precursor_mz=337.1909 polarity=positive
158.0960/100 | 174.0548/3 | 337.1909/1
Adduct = [M+H]+
Formula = C21H24N2O2
Precursor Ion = C21H25N2O2+
Fragments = 174.0548 C10H8NO2+; 158.0960 C11H12N+
Smiles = CCOc1ccc(CC(=O)NCc2ccc3c(c2)cc(C)n3C)cc1
Instrument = Orbitrap ID-X
Collision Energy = NCE 30
